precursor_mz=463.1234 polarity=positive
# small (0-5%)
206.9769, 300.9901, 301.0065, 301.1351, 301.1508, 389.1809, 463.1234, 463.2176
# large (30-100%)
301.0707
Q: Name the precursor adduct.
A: [M+H]+
Q: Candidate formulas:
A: C22H22O11 (-0.2 ppm), C14H25F2N4O7PS (+2.5 ppm), C20H28Cl2F4OS (-2.8 ppm), C23H18N4O7 (-3.1 ppm), C15H19FN6O10 (+3.1 ppm); 181 CHNOPSFCl formulas within 5 ppm
Q: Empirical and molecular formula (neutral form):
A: C22H22O11
Q: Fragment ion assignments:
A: 301.0707 C16H13O6+
Q: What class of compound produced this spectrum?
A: Isoflavonoids
Q: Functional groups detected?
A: phenol; alcohol; methoxy; glycoside; benzene ring
Q: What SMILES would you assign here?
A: c1(OC2OC(CO)C(O)C(O)C2O)cc2occ(-c3ccc(O)cc3)c(=O)c2c(O)c1OC
Q: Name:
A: Tectoridin
Q: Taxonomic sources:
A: Iris domestica, Iris tectorum, Pueraria montana, Iris spuria and others
Q: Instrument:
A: Orbitrap ID-X
Q: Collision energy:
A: 15% (normalized)
